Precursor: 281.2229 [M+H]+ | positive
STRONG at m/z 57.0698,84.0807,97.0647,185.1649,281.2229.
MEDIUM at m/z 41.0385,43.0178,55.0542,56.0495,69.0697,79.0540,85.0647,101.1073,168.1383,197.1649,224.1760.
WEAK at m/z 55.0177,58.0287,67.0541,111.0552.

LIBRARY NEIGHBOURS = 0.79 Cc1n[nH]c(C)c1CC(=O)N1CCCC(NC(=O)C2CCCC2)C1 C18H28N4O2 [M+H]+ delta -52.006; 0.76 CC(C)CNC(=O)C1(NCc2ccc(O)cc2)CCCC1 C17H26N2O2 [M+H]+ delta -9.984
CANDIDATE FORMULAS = C9H28N8S (-0.5 ppm), C16H28N2O2 (+1.9 ppm), C13H29FN2O3 (-2.1 ppm); 4 CHNOPSFCl formulas within 5 ppm
FORMULA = C16H28N2O2
DIAGNOSTIC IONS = 84.0807 = tetrahydropyridinium (piperidine type), 57.0698 = butyl cation
GROUPS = amide; piperidine
SMILES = CC(C)CC(=O)N1CCC(NC(=O)C2CC2(C)C)CC1
INSTRUMENT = Orbitrap ID-X, MSn scans merged into one pseudo-MS2
COLLISION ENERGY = stepped or merged NCE 15/20/30/40/60
